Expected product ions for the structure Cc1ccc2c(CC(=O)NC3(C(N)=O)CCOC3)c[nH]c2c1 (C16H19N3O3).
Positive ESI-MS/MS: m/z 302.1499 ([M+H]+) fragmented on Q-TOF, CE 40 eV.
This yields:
#m/z,intensity
144.082,999
86.059,125
145.090,115
131.082,34
173.083,29
142.066,26
225.116,23
Collision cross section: 168.2
